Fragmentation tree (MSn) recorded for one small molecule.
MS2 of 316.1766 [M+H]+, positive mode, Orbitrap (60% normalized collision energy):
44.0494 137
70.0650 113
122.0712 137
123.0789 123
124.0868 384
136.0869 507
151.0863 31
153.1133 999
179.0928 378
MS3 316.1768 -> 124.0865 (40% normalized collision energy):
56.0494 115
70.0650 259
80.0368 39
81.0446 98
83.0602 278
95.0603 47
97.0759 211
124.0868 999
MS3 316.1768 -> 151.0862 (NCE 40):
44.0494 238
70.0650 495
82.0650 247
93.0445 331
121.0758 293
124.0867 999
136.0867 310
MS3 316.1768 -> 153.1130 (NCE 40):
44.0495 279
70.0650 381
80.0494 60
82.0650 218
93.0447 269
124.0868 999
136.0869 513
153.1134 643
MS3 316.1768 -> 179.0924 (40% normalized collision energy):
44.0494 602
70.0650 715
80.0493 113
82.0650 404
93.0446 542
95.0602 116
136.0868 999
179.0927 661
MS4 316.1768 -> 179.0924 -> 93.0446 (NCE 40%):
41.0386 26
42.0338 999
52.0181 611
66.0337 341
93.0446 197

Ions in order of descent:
C16H22N5O2+ -(C10H12N2O2)-> C6H10N3+
C16H22N5O2+ -(C8H11N3O)-> C8H11N2O+
C16H22N5O2+ -(C9H9NO2)-> C7H13N4+
C16H22N5O2+ -(C8H11NO)-> C8H11N4O+ -(C3H6N2O)-> C5H5N2+
Question: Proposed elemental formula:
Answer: C16H21N5O2
Question: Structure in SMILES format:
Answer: COc1ccc(NC(=O)NCc2nccc(N(C)C)n2)c(C)c1
